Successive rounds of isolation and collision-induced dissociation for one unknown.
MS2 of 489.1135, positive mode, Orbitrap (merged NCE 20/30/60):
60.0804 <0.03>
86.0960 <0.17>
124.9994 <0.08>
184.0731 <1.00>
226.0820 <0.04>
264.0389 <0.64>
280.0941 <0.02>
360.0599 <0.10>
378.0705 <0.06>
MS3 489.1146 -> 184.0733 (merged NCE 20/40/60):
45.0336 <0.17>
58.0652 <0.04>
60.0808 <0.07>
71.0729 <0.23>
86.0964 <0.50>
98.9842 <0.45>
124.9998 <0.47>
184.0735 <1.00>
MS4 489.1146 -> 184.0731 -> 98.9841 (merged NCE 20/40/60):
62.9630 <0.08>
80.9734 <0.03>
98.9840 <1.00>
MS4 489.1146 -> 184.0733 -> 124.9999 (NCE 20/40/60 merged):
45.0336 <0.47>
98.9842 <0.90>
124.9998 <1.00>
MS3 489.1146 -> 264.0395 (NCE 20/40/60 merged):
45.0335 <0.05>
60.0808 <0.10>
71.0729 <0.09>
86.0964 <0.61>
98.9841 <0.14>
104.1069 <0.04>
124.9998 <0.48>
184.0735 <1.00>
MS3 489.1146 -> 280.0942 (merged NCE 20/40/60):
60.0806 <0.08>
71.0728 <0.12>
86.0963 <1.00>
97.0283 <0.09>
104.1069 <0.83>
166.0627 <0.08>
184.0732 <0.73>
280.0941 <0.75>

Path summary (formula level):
C14H27N4O11P2+ -(C9H12N3O7P)-> C5H15NO4P+ -(C5H11N)-> H4O4P+
C14H27N4O11P2+ -(C9H12N3O7P)-> C5H15NO4P+ -(C3H9N)-> C2H6O4P+
C14H27N4O11P2+ -(C9H11N3O4)-> C5H16NO7P2+
Adduct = [M]+
Formula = C14H27N4O11P2+
Smiles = C[N+](C)(C)CCOP(=O)(O)OP(=O)(O)OCC1OC(n2ccc(N)nc2=O)C(O)C1O
Name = CDP-choline
Reported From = Homo sapiens, Caenorhabditis elegans
